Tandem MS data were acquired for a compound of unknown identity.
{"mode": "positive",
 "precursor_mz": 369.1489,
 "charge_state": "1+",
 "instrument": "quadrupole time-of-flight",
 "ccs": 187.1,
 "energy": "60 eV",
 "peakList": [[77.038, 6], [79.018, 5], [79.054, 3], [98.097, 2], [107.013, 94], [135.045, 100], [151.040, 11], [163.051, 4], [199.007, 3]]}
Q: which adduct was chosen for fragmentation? [M+H]+. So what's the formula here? C17H24N2O5S. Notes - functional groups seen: amide; sulfonamide; benzene ring; piperidine. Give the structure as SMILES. C1COc2ccc(S(=O)(=O)N(C)CC(=O)N3CCCC(C)C3)cc2O1. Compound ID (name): N-methyl-N-[2-(3-methylpiperidin-1-yl)-2-oxoethyl]-2,3-dihydro-1,4-benzodioxine-6-sulfonamide.
